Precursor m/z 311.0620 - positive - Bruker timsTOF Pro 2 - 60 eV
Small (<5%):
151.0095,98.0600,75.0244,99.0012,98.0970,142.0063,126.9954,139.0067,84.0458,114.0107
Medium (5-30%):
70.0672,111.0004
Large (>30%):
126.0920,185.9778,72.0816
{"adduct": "[M+H]+", "formula": "C14H15ClN2O2S", "smiles": "O=C(CCSc1nc2cc(Cl)ccc2o1)N1CCCC1"}
